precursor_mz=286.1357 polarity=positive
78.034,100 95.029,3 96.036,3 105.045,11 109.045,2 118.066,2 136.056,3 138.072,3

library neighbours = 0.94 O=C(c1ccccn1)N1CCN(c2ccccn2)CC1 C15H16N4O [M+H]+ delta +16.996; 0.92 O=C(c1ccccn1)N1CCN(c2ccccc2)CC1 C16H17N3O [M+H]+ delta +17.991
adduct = [M+H]+
formula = C16H16FN3O
smiles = c1(F)ccc(N2CCN(C(=O)c3ccccn3)CC2)cc1
instrument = Bruker timsTOF Pro 2
collision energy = 60 eV
ccs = 164.1
